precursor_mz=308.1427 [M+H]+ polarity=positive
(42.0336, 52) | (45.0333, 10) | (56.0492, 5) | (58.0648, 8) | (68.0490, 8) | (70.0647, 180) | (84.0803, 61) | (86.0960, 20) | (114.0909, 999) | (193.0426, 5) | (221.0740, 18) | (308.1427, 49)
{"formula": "C15H21N3O2S", "fragments": "114.0909 C6H12NO+, 84.0803 C5H10N+, 70.0647 C4H8N+", "name": "Fabomotizole", "smiles": "S(CCN1CCOCC1)c1nc2ccc(OCC)cc2[nH]1", "instrument": "Orbitrap ID-X", "collision_energy": "stepped or merged NCE 20/30/60"}
